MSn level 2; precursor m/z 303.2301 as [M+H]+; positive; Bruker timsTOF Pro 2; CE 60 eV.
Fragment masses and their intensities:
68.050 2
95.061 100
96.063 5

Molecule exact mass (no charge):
302.2219
Annotated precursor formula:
C16H27N6+
Peak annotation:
95.061 C5H7N2+
What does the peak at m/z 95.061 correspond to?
C5H7N2+
Loss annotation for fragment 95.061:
C11H20N4
Identify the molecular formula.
C16H26N6
What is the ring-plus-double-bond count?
7
Annotated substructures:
tertiary amine; piperazine; pyrazole
Write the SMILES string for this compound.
CC1CN(Cc2ccnn2C)CC(C)N1Cc1ccnn1C
